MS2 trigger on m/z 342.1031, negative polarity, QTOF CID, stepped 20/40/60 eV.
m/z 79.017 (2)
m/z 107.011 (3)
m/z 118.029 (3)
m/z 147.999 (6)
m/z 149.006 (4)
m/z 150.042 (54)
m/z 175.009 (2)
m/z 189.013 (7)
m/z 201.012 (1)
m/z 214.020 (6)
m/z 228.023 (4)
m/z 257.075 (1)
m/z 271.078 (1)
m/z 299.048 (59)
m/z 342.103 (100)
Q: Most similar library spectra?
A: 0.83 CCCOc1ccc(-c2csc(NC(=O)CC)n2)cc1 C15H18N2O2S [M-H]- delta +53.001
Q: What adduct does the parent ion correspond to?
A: [M-H]-
Q: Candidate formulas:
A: C16H17N5O2S (+0.2 ppm), C10H19F2N5O4S (-6.4 ppm), C11H20F6NO2P (-9.4 ppm); 68 CHNOPSFCl formulas within 10 ppm
Q: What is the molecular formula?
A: C16H17N5O2S
Q: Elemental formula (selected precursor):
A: C16H16N5O2S-
Q: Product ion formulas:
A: 299.048 C13H9N5O2S-, 189.013 C9H5N2OS-
Q: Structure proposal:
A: CC(C)Oc1ccc(-c2csc(NC(=O)c3cnnn3C)n2)cc1
